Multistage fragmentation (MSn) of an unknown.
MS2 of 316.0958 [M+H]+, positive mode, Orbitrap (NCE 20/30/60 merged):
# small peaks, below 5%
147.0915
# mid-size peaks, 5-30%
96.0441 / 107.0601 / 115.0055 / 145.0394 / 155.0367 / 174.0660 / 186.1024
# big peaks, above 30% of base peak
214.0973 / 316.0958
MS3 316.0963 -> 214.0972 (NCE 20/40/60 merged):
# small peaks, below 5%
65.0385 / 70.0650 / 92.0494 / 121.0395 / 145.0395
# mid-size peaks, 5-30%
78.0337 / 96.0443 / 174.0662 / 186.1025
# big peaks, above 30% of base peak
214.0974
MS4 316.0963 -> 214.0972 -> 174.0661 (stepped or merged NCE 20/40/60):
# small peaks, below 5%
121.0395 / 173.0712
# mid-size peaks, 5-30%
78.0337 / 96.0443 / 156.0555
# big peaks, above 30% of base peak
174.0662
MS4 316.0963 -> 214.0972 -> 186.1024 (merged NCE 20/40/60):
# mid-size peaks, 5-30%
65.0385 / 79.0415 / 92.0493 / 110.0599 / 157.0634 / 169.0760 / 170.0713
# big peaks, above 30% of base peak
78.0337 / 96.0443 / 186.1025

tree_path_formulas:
C15H15ClN5O+ -(C3H3ClN2)-> C12H12N3O+ -(C3H4)-> C9H8N3O+
C15H15ClN5O+ -(C3H3ClN2)-> C12H12N3O+ -(CO)-> C11H12N3+
FORMULA: C15H14ClN5O
NAME: 2-{3-[(4-chloro-1H-pyrazol-1-yl)methyl]azetidin-1-yl}-4H-pyrido[1,2-a]pyrimidin-4-one
SMILES: O=c1cc(N2CC(Cn3cc(Cl)cn3)C2)nc2ccccn12
